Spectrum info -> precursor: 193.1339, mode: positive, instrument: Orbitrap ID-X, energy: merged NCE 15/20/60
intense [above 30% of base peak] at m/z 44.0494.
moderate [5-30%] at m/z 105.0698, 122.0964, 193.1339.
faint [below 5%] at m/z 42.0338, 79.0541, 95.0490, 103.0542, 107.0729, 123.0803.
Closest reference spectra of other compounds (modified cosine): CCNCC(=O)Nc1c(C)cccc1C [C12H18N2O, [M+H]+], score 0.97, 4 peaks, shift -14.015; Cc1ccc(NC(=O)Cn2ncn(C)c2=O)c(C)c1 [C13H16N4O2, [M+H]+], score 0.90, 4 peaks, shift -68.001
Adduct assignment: [M+H]+
Candidate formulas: C11H16N2O (+1.9 ppm), C8H17FN2O2 (-4.1 ppm)
Suggest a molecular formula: C11H16N2O
Fragment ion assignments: 122.0964 C8H12N+, 105.0698 C8H9+, 44.0494 C2H6N+
Loss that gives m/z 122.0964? C3H5NO
What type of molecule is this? Xylenes
Elucidated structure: Cc1cccc(C)c1NC(=O)C(C)N
Assigned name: tocainide
